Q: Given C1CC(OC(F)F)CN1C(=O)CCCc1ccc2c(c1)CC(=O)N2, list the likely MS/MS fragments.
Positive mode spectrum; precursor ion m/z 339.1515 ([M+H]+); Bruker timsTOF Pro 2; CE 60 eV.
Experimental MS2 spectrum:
m/z 146.0609 I 100 [C6H9FNO2+], m/z 118.0658 I 78 [C5H9FNO+], m/z 132.0815 I 62 [C6H11FNO+], m/z 70.0663 I 30 [C4H8N+], m/z 91.0548 I 27 [C4H8FO+], m/z 156.0817 I 27 [C8H11FNO+], m/z 129.0705 I 23, m/z 160.0763 I 22 [C7H11FNO2+], m/z 88.0202 I 21 [C3H3FNO+], m/z 116.0515 I 19 [C5H7FNO+], m/z 128.0629 I 16, m/z 146.0975 I 15 [C7H13FNO+]
Ion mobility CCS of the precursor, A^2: 179.3
